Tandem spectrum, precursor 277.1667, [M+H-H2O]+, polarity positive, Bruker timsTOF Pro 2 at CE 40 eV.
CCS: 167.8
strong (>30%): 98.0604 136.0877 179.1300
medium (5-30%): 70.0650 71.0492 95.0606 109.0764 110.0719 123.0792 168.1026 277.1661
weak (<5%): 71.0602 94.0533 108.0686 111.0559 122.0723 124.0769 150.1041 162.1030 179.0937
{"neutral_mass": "294.1692", "precursor_ion": "C14H21N4O2+", "formula": "C14H22N4O3", "smiles": "COC1CC(C(N)=O)N(C(=O)c2cnn(C(C)C)c2C)C1"}
